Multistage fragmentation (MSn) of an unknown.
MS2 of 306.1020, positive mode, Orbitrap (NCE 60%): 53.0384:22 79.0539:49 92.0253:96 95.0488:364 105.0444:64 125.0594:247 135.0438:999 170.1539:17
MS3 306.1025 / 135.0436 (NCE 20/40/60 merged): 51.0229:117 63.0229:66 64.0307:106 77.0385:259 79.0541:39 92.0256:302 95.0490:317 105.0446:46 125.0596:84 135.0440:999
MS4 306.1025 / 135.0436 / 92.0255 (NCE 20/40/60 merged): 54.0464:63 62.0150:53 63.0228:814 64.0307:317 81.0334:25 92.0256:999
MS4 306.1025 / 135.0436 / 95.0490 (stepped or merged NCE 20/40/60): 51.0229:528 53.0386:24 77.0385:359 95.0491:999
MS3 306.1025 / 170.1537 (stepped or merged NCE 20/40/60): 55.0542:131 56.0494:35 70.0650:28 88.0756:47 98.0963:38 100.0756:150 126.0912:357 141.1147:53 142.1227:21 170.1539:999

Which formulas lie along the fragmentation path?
C13H16N5O2S+, minus C5H9N5S gives C8H7O2+, minus C2H3O gives C6H4O+
C13H16N5O2S+, minus C5H9N5S gives C8H7O2+, minus C2O gives C6H7O+
PRECURSOR_TYPE: [M+H]+
Molecular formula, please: C13H15N5O2S
What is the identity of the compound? 4-(4-methoxybenzoyl)-3-(1H-1,2,3,4-tetrazol-5-yl)thiomorpholine
What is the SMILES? COc1ccc(C(=O)N2CCSCC2c2nn[nH]n2)cc1
